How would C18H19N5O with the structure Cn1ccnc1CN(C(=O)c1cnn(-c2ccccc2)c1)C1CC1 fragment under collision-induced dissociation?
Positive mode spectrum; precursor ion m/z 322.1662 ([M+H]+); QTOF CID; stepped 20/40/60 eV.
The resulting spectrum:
intense, 30-100%: 95.061 171.056 | moderate, 5-30%: 77.039 116.050 322.167 | faint, 0-5%: 89.039 104.050 115.055 129.045 143.061 144.045 145.042
CCS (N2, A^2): 181.1
